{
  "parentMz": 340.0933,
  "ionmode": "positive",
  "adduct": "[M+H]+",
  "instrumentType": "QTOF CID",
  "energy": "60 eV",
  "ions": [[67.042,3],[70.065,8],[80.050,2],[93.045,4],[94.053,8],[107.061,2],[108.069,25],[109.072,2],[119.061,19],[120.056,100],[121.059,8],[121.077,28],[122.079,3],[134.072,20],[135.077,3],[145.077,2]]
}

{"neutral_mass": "339.0853", "precursor_ion": "C15H16F2N3O2S+", "fragments": "93.045 C5H5N2+; 70.065 C4H8N+", "diagnostic_ions": "70.065 = pyrrolinium (proline/pyrrolidine immonium)", "formula": "C15H15F2N3O2S", "rdbe": "9", "groups": "aniline nitrogen; sulfonamide; benzene ring; pyridine; pyrrolidine; aryl fluoride", "name": "3,4-difluoro-N-[2-(pyrrolidin-1-yl)pyridin-3-yl]benzene-1-sulfonamide", "smiles": "O=S(=O)(Nc1cccnc1N1CCCC1)c1ccc(F)c(F)c1"}
